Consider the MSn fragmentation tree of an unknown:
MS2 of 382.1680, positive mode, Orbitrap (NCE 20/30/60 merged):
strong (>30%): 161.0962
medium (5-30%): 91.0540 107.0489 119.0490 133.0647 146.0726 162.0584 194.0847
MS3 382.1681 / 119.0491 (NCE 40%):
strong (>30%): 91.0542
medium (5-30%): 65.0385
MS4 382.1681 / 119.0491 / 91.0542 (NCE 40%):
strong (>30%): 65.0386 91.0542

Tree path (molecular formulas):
C19H28NO5S+, minus C11H21NO4S gives C8H7O+, minus CO gives C7H7+
{"adduct": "[M+H]+", "formula": "C19H27NO5S", "smiles": "COCCN(C(=O)C1CC(C)(C)Oc2ccccc21)C1CCS(=O)(=O)C1"}
